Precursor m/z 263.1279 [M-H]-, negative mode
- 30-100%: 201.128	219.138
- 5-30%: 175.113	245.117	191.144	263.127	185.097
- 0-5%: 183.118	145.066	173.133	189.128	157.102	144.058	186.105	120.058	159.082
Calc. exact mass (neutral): 264.1362
Possible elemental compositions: C9H21N4O3P (+0.2 ppm), C16H21FS (+1.4 ppm), C8H17FN6O3 (+2.1 ppm), C15H20O4 (-3.7 ppm); 6 CHNOPSFCl formulas within 5 ppm
Which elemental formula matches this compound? C15H20O4
Determine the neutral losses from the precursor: CO2 (carbon dioxide) to 219.138
Structure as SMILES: CC1=C2CC(C)(C)CC2C(O)C2=C(C1)C(=O)OC2O
Give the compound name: Blennin B
Instrument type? Orbitrap ID-X, MSn scans merged into one pseudo-MS2
Collision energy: stepped or merged NCE 20/30/40/60
